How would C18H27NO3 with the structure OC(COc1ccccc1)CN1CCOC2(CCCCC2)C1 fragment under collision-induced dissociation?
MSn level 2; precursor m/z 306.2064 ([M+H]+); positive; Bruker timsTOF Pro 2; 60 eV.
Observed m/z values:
{"peak_list": [
  {"mz": 77.0392, "intensity": 100.0, "label": "C6H5+"},
  {"mz": 79.0549, "intensity": 28.5, "label": "C6H7+"},
  {"mz": 88.0763, "intensity": 27.4, "label": "C4H10NO+"},
  {"mz": 93.0706, "intensity": 44.1, "label": "C7H9+"},
  {"mz": 95.0861, "intensity": 72.0, "label": "C7H11+"},
  {"mz": 105.0706, "intensity": 31.8, "label": "C8H9+"},
  {"mz": 124.1126, "intensity": 48.2, "label": "C8H14N+"},
  {"mz": 138.1284, "intensity": 41.2, "label": "C9H16N+"}
]}
CCS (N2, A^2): 174.1
